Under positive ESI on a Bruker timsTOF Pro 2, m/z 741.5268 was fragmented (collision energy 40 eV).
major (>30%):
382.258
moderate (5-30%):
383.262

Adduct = [2M+Na]+
Formula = C20H33N5O
Fragments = 382.258 C20H33N5NaO+
